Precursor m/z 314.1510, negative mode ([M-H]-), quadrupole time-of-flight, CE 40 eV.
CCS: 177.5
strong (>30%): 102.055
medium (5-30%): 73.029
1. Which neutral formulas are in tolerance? C17H21N3O3 (0.0 ppm), C10H27ClN5O2P (-2.6 ppm), C11H22N7O2P (+3.2 ppm), C14H22FN3O4 (-3.7 ppm); 34 CHNOPSFCl formulas within 10 ppm
2. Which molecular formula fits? C17H21N3O3
3. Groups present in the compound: carboxylic acid; amide; benzene ring; pyrazole
4. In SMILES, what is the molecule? c1cccc(-n2nc(C)c(CC(=O)NCC(C)C(=O)O)c2C)c1
